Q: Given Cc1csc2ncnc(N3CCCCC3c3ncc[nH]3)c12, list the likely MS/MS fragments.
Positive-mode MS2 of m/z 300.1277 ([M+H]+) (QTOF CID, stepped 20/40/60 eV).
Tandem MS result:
81.045 86 C4H5N2+
106.053 44 C6H6N2+
107.061 60 C6H7N2+
119.061 71 C7H7N2+
120.068 44 C7H8N2+
122.006 41
135.092 289 C8H11N2+
149.017 179 C7H5N2S+
166.044 138 C7H8N3S+
178.044 52 C8H8N3S+
201.049 31 C11H9N2S+
204.059 404 C10H10N3S+
218.075 411 C11H12N3S+
232.091 603 C12H14N3S+
283.102 56 C15H15N4S+
300.129 999 C15H18N5S+
